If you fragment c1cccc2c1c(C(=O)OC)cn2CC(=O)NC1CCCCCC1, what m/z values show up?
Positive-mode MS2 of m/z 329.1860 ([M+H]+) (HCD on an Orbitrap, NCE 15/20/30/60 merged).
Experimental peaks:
        mz      Abund
---------------------
    55.054         46
    91.054          4
    97.101         14
   107.049          6
   119.049          9
   121.028         19
   130.065          5
   144.044         44
   158.060         10
   173.071         16
   177.091         24
   188.070         30
   201.066         65
   233.092         10
   297.160        100
   329.186         21
